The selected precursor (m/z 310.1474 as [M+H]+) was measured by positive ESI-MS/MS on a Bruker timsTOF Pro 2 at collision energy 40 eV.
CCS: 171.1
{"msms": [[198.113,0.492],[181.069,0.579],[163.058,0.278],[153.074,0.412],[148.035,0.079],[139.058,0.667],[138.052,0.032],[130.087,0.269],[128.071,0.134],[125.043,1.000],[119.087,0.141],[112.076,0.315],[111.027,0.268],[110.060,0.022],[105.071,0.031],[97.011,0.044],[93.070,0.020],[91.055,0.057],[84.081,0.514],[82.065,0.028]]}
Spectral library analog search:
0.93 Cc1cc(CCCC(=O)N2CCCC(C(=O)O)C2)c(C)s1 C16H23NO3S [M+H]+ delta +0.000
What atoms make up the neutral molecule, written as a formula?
C16H23NO3S
Proposed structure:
C(=O)(O)C1(C)CCN(C(=O)CCCc2cc(C)sc2C)C1
